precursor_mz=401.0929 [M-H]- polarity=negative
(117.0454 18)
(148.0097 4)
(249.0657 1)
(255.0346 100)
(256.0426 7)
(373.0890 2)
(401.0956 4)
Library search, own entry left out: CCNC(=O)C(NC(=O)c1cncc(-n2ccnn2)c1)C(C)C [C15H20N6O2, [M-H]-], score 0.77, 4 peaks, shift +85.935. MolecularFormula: C19H14N8OS. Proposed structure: O=c1cc(CSc2nnnn2-c2ccccc2)nc2nc(-c3ccccc3)[nH]n12. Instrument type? Orbitrap ID-X. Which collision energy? NCE 20%.
